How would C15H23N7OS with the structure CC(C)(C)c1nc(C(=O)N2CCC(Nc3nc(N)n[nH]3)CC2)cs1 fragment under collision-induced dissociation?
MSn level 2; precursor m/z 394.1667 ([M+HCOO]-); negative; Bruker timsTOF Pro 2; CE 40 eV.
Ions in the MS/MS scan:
s (> 30 %): 348.161 [C15H22N7OS-]; 164.094 [C7H10N5-]; 98.046 [C2H4N5-]; 152.094 [C6H10N5-]; 97.038
m (5–30 %): 162.078 [C7H8N5-]; 183.060 [C8H11N2OS-]
w (≤ 5 %): 140.054 [C7H10NS-]
